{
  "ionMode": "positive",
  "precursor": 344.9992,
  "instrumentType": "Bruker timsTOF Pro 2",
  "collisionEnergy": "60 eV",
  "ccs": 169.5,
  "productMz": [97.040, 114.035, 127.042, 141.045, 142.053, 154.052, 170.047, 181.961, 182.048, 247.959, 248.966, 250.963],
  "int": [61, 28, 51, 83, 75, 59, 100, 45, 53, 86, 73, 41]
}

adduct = [M+H]+
neutral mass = 343.9909
formula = C14H9BrN4O2
rdbe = 12
name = 6-bromo-1-[(5-methyl-1,2,4-oxadiazol-3-yl)methyl]-4-oxo-1,4-dihydroquinoline-3-carbonitrile
smiles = Cc1nc(Cn2cc(C#N)c(=O)c3cc(Br)ccc32)no1
